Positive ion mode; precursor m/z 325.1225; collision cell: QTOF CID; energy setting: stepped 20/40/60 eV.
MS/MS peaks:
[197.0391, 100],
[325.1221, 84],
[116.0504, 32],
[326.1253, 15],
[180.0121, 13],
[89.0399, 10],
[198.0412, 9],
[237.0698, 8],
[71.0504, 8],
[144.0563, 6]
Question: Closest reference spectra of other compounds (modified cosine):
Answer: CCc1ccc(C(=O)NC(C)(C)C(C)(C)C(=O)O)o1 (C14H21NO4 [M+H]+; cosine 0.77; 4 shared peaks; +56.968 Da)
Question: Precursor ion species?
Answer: [M+H]+
Question: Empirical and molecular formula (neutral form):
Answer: C15H20N2O4S
Question: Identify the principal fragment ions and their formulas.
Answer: 197.0391 C8H9N2O2S+, 180.0121 C8H6NO2S+, 116.0504 C8H6N+
Question: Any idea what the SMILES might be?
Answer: C(#N)c1c(C)cccc1S(=O)(=O)NC(C)COC1CCOC1
